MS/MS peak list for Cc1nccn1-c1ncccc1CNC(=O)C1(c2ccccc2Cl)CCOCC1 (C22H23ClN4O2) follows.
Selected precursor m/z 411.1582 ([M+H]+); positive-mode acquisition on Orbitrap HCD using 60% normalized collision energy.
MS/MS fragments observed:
108.0441 25 C6H6NO+
125.0149 100 C7H6Cl+
129.0696 26 C10H9+
130.0774 48 C10H10+
131.0600 40
139.0306 32 C8H8Cl+
142.0774 24 C11H10+
151.0306 32 C9H8Cl+
158.0710 49 C9H8N3+
165.0463 46 C10H10Cl+
172.0868 24 C10H10N3+
189.1134 14 C10H13N4+
